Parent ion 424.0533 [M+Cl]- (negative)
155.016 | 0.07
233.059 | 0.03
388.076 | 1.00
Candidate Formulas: C18H16FN3O4S (-1.7 ppm), C14H25Cl2NO5S (+2.2 ppm), C18H19ClF3NOS (+2.8 ppm), C11H21FN3O7PS (+4.4 ppm), C10H16Cl2F3N9 (-4.8 ppm); 82 CHNOPSFCl formulas within 5 ppm
Formula: C18H16FN3O4S
Neutral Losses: ClH (hydrogen chloride) to 388.076
Rdbe: 12
Smiles: Cc1ccc(S(=O)(=O)n2ccn(CC(=O)Nc3cccc(F)c3)c2=O)cc1
Instrument: Orbitrap ID-X
Collision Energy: NCE 20
